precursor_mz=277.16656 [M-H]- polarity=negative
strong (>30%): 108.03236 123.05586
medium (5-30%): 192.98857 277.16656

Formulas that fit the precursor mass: C14H30OS2 (+0.1 ppm), C9H23ClN8 (+1.5 ppm), C14H22N4O2 (-1.6 ppm), C13H26O6 (+3.2 ppm)
What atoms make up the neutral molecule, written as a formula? C14H22N4O2
Annotated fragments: 123.05586 C6H7N2O-; 108.03236 C5H4N2O-
Putative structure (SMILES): COc1ccc(NC(=O)NCC2CCN(C)CC2)cn1
Which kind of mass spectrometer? Orbitrap ID-X
CE: NCE 20
